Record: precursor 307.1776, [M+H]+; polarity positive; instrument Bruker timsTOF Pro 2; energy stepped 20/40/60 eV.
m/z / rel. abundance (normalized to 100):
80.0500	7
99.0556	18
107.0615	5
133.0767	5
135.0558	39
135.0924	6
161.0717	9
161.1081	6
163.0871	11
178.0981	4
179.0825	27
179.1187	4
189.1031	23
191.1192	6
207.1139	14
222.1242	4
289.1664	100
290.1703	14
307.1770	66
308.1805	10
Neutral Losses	H2O (water) to 289.1664
Formula	C15H22N4O3
Smiles	CCn1nc2c(c1C(=O)N1CCNC(=O)C1)CC(C)OC2C
